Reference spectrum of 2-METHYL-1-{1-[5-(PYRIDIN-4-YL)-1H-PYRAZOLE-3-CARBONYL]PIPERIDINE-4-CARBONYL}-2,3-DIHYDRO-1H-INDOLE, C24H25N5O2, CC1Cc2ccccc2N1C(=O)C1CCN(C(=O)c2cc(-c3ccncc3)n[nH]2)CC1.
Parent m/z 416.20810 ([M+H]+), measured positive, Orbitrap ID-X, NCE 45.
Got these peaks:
ProductMz	I(rel)
84.08054	49
112.07546	747
116.04926	168
134.09622	81
144.04421	94
172.05041	445
190.06099	1000
245.16495	179
416.20811	104
